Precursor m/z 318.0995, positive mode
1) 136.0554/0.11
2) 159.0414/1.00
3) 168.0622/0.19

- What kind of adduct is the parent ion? [M+H]+
- Predicted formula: C12H14F3N5S
- Top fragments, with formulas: 168.0622 C9H8F2N+, 159.0414 C8H6F3+, 136.0554 C8H7FN+
- What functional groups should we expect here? secondary amine, thioether, benzene ring, trifluoromethyl
- Compound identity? 2-[(1-methyl-1H-tetraazol-5-yl)sulfanyl]-N-[2-(trifluoromethyl)benzyl]ethanamine
- Molecular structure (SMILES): Cn1nnnc1SCCNCc1ccccc1C(F)(F)F
- Instrument: Orbitrap ID-X
- Which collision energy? NCE 60%
